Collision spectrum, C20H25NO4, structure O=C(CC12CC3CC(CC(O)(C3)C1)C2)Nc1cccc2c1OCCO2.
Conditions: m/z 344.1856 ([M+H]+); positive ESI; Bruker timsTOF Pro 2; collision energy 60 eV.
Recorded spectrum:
| m/z | rel. int. |
|---|---|
| 77.0388 | 21 |
| 80.0501 | 15 |
| 91.0549 | 24 |
| 93.0704 | 66 |
| 94.0653 | 6 |
| 95.0498 | 42 |
| 96.0446 | 27 |
| 105.0700 | 9 |
| 107.0861 | 26 |
| 108.0447 | 17 |
| 109.0526 | 7 |
| 109.0654 | 13 |
| 124.0397 | 15 |
| 133.1016 | 12 |
| 151.1122 | 24 |
| 152.0713 | 100 |
